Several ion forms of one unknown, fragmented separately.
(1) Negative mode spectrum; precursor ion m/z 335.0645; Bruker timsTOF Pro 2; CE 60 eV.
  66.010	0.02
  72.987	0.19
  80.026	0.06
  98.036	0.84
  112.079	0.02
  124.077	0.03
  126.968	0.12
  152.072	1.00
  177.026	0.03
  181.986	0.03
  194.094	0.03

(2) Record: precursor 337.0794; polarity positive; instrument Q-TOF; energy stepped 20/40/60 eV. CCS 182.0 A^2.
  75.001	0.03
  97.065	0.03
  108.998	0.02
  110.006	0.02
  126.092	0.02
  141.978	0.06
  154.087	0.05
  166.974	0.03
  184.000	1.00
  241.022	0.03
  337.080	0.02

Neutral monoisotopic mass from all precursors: 336.0718 from 335.0645 as [M-H]-; 336.0721 from 337.0794 as [M+H]+.
Formula: C14H16N4O2S2
Fragments: from the [M-H]- precursor, 152.072 C8H10NO2-
Smiles: O=C(CNC(=O)C1CCCC1)Nc1nnc(-c2ccsc2)s1
Name: 2-(cyclopentylformamido)-N-[5-(thiophen-3-yl)-1,3,4-thiadiazol-2-yl]acetamide
